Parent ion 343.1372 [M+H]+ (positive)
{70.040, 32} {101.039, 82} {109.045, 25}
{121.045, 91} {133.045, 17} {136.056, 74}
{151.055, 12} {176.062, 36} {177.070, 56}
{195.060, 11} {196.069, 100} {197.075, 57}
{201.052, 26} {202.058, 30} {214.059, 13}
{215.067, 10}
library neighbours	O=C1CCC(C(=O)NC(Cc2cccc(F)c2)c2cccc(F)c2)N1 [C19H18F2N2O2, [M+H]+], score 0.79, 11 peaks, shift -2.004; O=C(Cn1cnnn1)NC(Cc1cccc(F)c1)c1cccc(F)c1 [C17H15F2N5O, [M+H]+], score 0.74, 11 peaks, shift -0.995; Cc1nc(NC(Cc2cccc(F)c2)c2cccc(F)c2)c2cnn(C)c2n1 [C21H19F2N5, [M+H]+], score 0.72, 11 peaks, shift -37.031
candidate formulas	C15H25F3OS2 (+0.1 ppm), C18H16F2N4O (+2.1 ppm), C7H19ClF4N8O (-2.1 ppm), C18H19FN4S (-4.4 ppm), C12H21ClF2N4O3 (+8.5 ppm); 70 CHNOPSFCl formulas within 10 ppm
formula	C18H16F2N4O
fragments	197.075 C14H10F+; 177.070 C14H9+; 136.056 C8H7FN+; 121.045 C8H6F+; 101.039 C8H5+
groups	amide; benzene ring; aryl fluoride
smiles	O=C(Cn1cncn1)NC(Cc1cccc(F)c1)c1cccc(F)c1
instrument	Bruker timsTOF Pro 2
collision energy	60 eV
ccs	183.4
